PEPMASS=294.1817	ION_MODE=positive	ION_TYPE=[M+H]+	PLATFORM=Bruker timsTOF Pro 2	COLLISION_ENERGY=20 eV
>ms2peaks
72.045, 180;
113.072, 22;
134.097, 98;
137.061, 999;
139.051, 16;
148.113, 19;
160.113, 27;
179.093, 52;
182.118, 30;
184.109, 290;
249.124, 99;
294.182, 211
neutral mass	293.1739
candidate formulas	C8H23N9OS (-0.7 ppm), C15H23N3O3 (+1.6 ppm), C15H23F4N (-7.6 ppm), C15H26ClF2N (+7.6 ppm); 14 CHNOPSFCl formulas within 10 ppm
formula	C15H23N3O3
rdbe	6
smiles	N1(C(=O)N(C)C)CCN(C(=O)c2oc(CC)cc2C)CC1
